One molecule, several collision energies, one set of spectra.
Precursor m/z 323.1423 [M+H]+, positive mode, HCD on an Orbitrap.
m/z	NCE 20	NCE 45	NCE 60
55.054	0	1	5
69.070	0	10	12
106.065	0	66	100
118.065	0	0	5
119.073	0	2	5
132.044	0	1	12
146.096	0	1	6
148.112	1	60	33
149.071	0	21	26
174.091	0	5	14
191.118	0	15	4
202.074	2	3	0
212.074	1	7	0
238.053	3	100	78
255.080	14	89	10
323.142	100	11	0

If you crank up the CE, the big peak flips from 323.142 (C16H23N2O3S+) to 106.065 (C7H8N+).
{"formula": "C16H22N2O3S", "smiles": "S1(=O)(=O)CCCCN1c1ccc(C(=O)NC2CCCC2)cc1"}
